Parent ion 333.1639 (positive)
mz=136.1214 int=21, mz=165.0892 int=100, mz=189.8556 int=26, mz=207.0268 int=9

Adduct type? [M+H]+. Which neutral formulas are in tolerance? C13H27F3N2S2 (-0.5 ppm), C18H24N2O2S (+2.3 ppm), C15H23ClF2N4 (-3.9 ppm), C10H23ClF2N6O2 (+8.2 ppm), C23H24S (-9.8 ppm); 53 CHNOPSFCl formulas within 10 ppm. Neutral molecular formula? C18H24N2O2S. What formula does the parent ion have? C18H25N2O2S+. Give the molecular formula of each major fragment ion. 165.0892 C10H13O2+. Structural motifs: methoxy, secondary amine, benzene ring, thiazole. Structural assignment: COc1cc(C)c(CNC(C)c2csc(C3CC3)n2)cc1OC. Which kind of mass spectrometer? Bruker timsTOF Pro 2. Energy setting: 40 eV. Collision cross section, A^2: 244.8.
